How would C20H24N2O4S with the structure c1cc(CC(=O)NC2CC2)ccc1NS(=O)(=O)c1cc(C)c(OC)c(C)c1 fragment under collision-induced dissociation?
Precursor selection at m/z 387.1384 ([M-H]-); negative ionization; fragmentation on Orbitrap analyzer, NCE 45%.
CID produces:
ProductMz | RA % | Ion
308.1506 | 69 | 
307.1429 | 19 | 
289.0758 | 5 | 
268.1322 | 37 | 
225.1140 | 34 | 
224.1062 | 100 | 
199.1114 | 3 | 
185.0262 | 15 | C8H9O3S-
147.0802 | 8 | 
136.0517 | 4 | 
41.9979 | 7 | CNO-
